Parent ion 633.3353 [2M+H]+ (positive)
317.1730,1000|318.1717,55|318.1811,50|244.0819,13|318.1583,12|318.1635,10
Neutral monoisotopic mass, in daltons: 316.1648
Predicted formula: C15H20N6O2
Assign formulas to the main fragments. 317.1730 C15H21N6O2+
Enter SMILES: CCC(C)NC(=O)c1ccc(CNC(=O)Cn2cnnn2)cc1
Substance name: N-(butan-2-yl)-4-{[2-(1H-1,2,3,4-tetrazol-1-yl)acetamido]methyl}benzamide
Instrument: Bruker timsTOF Pro 2
Collision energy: 20 eV
Collision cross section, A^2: 236.9
